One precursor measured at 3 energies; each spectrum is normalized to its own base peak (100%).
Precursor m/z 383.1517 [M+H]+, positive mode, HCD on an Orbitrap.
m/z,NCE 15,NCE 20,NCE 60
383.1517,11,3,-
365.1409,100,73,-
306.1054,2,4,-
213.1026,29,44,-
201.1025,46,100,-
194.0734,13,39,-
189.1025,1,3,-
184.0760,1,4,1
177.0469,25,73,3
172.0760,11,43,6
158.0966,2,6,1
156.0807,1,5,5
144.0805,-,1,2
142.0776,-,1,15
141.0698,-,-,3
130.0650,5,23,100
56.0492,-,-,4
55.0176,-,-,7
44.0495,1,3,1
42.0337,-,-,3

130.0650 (C9H8N+) becomes the base peak at high energy, while 365.1409 (C22H22ClN2O+) holds that role at low energy.
Fragments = 365.1409 C22H22ClN2O+, 213.1026 C13H13N2O+, 201.1025 C12H13N2O+, 194.0734 C11H13ClN+, 177.0469 C11H10Cl+, 172.0760 C11H10NO+, 142.0776 C11H10+, 130.0650 C9H8N+
Formula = C22H23ClN2O2
Smiles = O=C(CCc1c[nH]c2ccccc12)N1CCC(O)(c2ccc(Cl)cc2)CC1
